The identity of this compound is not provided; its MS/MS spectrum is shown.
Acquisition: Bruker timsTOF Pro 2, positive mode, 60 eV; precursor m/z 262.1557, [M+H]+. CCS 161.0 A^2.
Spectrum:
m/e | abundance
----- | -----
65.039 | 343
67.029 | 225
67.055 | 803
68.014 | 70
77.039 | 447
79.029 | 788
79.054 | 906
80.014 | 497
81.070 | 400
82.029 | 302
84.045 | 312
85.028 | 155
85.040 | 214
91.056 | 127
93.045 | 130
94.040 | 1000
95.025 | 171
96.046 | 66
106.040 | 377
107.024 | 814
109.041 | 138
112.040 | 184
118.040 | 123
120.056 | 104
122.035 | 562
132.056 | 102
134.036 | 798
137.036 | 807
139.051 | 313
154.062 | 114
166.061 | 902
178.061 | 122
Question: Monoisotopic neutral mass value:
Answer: 261.1477
Question: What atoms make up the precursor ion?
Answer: C14H20N3O2+
Question: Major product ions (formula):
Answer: 166.061 C7H8N3O2+; 137.036 C6H5N2O2+; 107.024 C5H3N2O+; 94.040 C4H4N3+; 79.054 C6H7+
Question: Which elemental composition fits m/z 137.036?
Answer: C6H5N2O2+
Question: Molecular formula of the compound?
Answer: C14H19N3O2
Question: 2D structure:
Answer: COC(=O)c1cnc(N2CCCC2C2CCC2)nc1
Question: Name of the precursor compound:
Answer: methyl 2-(2-cyclobutylpyrrolidin-1-yl)pyrimidine-5-carboxylate
